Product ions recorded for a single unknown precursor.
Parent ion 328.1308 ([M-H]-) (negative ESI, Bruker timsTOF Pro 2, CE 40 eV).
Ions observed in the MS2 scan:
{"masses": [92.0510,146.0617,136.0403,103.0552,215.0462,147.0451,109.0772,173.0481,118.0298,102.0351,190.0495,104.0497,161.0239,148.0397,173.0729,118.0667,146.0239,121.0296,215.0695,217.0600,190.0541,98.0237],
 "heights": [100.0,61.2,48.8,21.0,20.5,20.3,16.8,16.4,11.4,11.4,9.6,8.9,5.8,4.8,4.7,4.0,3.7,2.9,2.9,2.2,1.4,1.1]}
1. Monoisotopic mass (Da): 329.1376
2. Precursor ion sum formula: C17H18N3O4-
3. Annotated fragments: 147.0451 C9H7O2-; 146.0617 C9H8NO-; 136.0403 C7H6NO2-; 109.0772 C6H9N2-; 92.0510 C6H6N-
4. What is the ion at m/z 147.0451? C9H7O2-
5. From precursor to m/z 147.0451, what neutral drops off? C8H11N3O2
6. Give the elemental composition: C17H19N3O4
7. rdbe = 10
8. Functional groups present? carboxylic acid, amide, benzene ring
9. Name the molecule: 4-[3-(3-cyclopentyl-1,2,4-oxadiazol-5-yl)propanamido]benzoic acid
10. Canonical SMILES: N(C(=O)CCc1nc(C2CCCC2)no1)c1ccc(C(=O)O)cc1
